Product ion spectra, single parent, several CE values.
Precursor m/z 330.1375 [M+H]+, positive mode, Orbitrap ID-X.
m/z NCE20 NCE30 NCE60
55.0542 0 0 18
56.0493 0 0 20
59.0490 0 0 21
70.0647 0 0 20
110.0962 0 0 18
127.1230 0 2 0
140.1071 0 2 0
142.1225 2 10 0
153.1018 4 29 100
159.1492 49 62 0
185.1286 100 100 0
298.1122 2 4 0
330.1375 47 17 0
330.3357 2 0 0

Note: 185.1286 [C9H17N2O2+] is the top peak at low CE, replaced by 153.1018 [C8H13N2O+] once the energy is high.
Exercise: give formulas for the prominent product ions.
185.1286 C9H17N2O2+; 159.1492 C8H19N2O+; 153.1018 C8H13N2O+; 142.1225 C8H16NO+; 110.0962 C7H12N+; 70.0647 C4H8N+; 59.0490 C3H7O+; 56.0493 C3H6N+
Formula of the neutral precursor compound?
C15H21ClFN3O2
Which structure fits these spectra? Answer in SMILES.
COCCN1CCC(CNC(=O)Nc2ccc(F)c(Cl)c2)C1
